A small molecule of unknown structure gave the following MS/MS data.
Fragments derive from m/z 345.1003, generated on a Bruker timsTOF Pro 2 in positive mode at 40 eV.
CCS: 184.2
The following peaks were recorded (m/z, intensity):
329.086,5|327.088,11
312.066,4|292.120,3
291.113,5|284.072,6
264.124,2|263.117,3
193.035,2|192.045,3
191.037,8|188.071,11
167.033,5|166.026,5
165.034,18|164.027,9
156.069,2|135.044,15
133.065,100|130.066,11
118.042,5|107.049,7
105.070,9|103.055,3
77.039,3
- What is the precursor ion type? [M+H]+
- Mass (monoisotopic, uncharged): 344.0928
- What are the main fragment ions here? 327.088 C18H16ClN2O2+, 312.066 C17H13ClN2O2+, 291.113 C18H15N2O2+, 284.072 C16H13ClN2O+, 191.037 C10H8ClN2+, 188.071 C11H10NO2+, 130.066 C9H8N+, 107.049 C7H7O+
- Write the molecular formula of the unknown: C18H17ClN2O3
- Please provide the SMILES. COc1cccc(-c2cnc(CNc3cc(CO)ccc3Cl)o2)c1
